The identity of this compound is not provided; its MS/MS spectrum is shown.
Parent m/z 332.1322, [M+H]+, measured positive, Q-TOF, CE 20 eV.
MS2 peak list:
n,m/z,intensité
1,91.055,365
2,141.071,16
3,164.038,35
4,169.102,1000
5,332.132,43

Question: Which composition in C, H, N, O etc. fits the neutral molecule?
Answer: C18H21NO3S
Question: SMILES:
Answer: O=C(CS(=O)(=O)C1CC1)N1C2C=C(c3ccccc3)CC1CC2
